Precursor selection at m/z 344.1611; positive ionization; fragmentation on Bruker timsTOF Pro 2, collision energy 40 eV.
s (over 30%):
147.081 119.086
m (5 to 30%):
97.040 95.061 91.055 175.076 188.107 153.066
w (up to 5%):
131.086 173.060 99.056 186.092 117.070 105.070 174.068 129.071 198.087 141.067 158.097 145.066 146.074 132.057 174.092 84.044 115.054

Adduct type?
[M+H]+
What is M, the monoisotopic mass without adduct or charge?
343.1532
Can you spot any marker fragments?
91.055 = benzyl/tropylium
Predicted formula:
C18H21N3O4
Unsaturation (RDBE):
10
Structure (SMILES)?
Cc1noc(COC2CN(C(=O)C3Cc4cc(C)c(C)cc4O3)C2)n1
